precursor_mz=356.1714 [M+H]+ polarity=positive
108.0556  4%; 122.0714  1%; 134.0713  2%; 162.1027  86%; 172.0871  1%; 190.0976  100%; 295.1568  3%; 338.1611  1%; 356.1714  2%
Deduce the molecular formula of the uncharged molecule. C18H21N5O3. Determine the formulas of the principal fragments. 190.0976 C10H12N3O+; 162.1027 C9H12N3+; 108.0556 C5H6N3+. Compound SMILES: COC(=O)Nc1ccc(NC(=O)C2CCCN(c3cnccn3)C2)cc1. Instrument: Orbitrap ID-X. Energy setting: NCE 30.
